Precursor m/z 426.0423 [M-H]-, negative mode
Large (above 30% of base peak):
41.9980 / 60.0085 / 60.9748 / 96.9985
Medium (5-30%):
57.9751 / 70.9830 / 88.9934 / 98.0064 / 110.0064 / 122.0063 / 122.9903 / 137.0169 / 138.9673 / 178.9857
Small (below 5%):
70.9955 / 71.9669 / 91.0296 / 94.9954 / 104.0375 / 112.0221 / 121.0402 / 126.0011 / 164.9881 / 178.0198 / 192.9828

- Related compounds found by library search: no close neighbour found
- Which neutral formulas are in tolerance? C16H17N3O7S2 (-2.8 ppm), C14H17ClF3N5OS2 (-4.5 ppm), C14H12Cl2FN9O2 (+4.9 ppm); 137 CHNOPSFCl formulas within 5 ppm
- Neutral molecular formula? C16H17N3O7S2
- Indicative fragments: 41.9980 = cyanate
- Molecule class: Lactams / Beta lactams
- Elucidated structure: COC1(NC(=O)Cc2cccs2)C(=O)N2C(C(=O)O)=C(COC(N)=O)CSC21
- Compound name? cefoxitin
- Instrument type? Orbitrap ID-X
- Collision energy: 60% (normalized)
